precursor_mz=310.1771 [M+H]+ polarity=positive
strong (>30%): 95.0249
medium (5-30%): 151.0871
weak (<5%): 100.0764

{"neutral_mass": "309.1689", "candidate_formulas": "C15H23N3O4 (+3.1 ppm), C9H24N7O3P (+6.5 ppm), C15H24ClN5 (-7.1 ppm), C20H23NO2 (-9.9 ppm); 21 CHNOPSFCl formulas within 10 ppm", "formula": "C15H23N3O4", "precursor_ion": "C15H24N3O4+", "groups": "carboxylic acid; amide; methoxy; pyrrolidine; pyrazole", "smiles": "COC1CC(CC(=O)O)N(C(=O)c2cnn(C(C)(C)C)c2)C1", "instrument": "Bruker timsTOF Pro 2", "collision_energy": "40 eV", "ccs": "177.2"}
